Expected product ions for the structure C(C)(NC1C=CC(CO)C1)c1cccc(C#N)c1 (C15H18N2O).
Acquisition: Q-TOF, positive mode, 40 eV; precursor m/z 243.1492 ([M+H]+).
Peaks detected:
m/z 77.0389 / 82 [C6H5+], 79.0546 / 100 [C6H7+], 97.0652 / 4 [C6H9O+], 103.0545 / 12 [C8H7+], 104.0498 / 11 [C7H6N+], 105.0572 / 3 [C7H7N+], 130.0656 / 39 [C9H8N+], 132.0691 / 8 [C8H8N2+], 147.0923 / 70 [C9H11N2+]
Collision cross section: 162.0
